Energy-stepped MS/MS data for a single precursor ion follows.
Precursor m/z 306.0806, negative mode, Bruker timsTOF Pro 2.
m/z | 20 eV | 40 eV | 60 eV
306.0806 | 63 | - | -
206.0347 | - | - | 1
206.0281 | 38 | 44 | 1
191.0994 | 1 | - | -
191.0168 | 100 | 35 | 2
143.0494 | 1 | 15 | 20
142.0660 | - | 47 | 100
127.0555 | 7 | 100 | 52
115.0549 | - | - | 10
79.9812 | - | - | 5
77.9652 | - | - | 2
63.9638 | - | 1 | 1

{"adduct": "[M-H]-", "formula": "C15H17NO4S", "smiles": "c12ccccc1ccc(S(=O)(=O)NC(C(=O)O)C(C)C)c2"}
